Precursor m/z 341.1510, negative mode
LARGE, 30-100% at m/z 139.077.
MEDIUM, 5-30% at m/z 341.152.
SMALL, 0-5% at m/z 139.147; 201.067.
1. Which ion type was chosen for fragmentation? [M-H]-
2. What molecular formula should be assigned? C19H22N2O4
3. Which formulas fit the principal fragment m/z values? 139.077 C8H11O2-
4. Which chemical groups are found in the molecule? ester, benzene ring, pyrimidine
5. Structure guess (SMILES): O=C(OCCCn1c(=O)[nH]c2ccccc2c1=O)C1C2CCCCC21
6. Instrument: Bruker timsTOF Pro 2
7. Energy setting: stepped 20/40/60 eV
8. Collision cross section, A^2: 178.8
